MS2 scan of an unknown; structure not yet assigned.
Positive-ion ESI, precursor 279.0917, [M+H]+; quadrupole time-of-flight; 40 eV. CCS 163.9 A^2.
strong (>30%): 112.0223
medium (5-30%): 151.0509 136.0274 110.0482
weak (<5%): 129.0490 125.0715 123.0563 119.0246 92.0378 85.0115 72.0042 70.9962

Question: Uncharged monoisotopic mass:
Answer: 278.0837
Question: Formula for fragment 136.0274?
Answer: C6H4N2O2+
Question: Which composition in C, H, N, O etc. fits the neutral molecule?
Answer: C12H14N4O2S
Question: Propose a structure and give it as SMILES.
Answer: COc1ncccc1NC(=O)NCc1nc(C)cs1
